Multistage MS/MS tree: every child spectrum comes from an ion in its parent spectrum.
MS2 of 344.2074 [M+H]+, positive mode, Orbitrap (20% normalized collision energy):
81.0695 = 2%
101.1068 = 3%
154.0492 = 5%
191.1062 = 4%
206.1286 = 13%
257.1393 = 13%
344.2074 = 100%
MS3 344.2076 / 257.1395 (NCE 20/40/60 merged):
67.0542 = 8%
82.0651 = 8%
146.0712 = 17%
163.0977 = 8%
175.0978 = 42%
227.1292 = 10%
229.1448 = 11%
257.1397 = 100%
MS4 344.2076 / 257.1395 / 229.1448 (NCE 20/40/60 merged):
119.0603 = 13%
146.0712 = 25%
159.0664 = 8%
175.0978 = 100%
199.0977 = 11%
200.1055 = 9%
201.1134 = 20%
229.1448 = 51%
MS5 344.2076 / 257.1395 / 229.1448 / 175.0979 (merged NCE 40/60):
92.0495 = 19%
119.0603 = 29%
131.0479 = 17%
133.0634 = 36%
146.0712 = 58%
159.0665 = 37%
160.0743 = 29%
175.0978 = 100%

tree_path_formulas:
C18H26N5O2+, minus C4H9NO gives C14H17N4O+, minus CO gives C13H17N4+, minus C4H6 gives C9H11N4+
Q: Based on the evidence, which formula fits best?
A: C18H25N5O2
Q: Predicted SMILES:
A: C(=O)(C1CCN(c2ncnc3[nH]cc(CC)c23)CC1)N1CCOCC1
